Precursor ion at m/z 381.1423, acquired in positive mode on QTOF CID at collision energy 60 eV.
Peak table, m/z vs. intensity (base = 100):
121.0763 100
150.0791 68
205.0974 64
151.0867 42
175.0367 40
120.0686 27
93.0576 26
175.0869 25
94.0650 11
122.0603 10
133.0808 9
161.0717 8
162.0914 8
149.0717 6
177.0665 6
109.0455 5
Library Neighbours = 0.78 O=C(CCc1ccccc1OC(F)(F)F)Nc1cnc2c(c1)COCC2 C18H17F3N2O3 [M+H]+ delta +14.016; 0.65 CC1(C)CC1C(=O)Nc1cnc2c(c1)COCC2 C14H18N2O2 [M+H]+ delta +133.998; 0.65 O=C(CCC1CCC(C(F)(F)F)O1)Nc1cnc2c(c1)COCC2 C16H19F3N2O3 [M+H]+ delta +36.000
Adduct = [M+H]+
Formula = C19H19F3N2O3
Fragments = 162.0914 C10H12NO+; 151.0867 C8H11N2O+; 122.0603 C7H8NO+; 121.0763 C7H9N2+; 120.0686 C7H8N2+; 94.0650 C6H8N+; 93.0576 C6H7N+
Smiles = CC(Cc1ccc(OC(F)(F)F)cc1)C(=O)Nc1cnc2c(c1)COCC2
